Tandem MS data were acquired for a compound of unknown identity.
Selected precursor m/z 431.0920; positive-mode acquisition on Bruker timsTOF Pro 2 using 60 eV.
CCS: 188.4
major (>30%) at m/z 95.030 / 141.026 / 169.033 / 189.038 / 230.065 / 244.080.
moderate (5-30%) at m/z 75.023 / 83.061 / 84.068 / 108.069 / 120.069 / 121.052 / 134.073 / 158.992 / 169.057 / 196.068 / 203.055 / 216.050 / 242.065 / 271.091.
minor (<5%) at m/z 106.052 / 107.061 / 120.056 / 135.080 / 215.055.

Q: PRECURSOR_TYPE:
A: [M+H]+
Q: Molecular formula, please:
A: C16H14F4N6O2S
Q: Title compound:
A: 1-(3-fluorobenzenesulfonyl)-4-[3-(trifluoromethyl)-[1,2,4]triazolo[4,3-b]pyridazin-6-yl]piperazine
Q: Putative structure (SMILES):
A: O=S(=O)(c1cccc(F)c1)N1CCN(c2ccc3nnc(C(F)(F)F)n3n2)CC1
